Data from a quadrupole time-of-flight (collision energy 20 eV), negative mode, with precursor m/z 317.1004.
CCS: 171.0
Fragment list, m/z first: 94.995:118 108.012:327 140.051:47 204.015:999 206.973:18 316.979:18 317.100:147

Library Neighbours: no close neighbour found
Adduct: [M-H]-
Formula: C13H22N2O3S2
Name: N-{2-[5-(dimethylsulfamoyl)thiophen-2-yl]ethyl}-2,2-dimethylpropanamide
Smiles: S(=O)(=O)(c1ccc(CCNC(=O)C(C)(C)C)s1)N(C)C
